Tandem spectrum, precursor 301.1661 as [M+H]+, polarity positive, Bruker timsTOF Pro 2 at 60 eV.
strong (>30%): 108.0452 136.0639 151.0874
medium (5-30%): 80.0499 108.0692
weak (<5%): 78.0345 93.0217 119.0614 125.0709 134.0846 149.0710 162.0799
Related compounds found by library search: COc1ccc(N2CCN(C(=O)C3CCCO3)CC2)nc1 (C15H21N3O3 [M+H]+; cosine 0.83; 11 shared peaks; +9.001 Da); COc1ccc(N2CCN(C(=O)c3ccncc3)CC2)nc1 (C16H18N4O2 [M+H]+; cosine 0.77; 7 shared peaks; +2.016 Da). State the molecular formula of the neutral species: C16H20N4O2. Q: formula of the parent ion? C16H21N4O2+. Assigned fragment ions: 162.0799 C9H10N2O+, 151.0874 C8H11N2O+, 136.0639 C7H8N2O+, 108.0692 C6H8N2+, 108.0452 C6H6NO+, 80.0499 C5H6N+. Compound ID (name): 1-(5-methoxypyridin-2-yl)-4-(4-methyl-1H-pyrrole-3-carbonyl)piperazine. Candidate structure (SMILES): COc1ccc(N2CCN(C(=O)c3c[nH]cc3C)CC2)nc1.
